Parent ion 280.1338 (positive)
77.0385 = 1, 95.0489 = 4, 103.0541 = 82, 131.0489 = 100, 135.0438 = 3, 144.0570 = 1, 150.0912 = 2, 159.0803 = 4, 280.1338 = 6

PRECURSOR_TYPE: [M+H-H2O]+. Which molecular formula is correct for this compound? C18H19NO3. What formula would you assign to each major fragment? 159.0803 C11H11O+, 131.0489 C9H7O+, 103.0541 C8H7+, 95.0489 C6H7O+. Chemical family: Cinnamic acid amides. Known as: (-)-aegeline. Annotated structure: COc1ccc(C(O)CNC(=O)C=Cc2ccccc2)cc1. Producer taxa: Aegle marmelos, Zanthoxylum coriaceum, Zanthoxylum acuminatum. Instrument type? Orbitrap ID-X. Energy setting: NCE 15/20/60 merged.
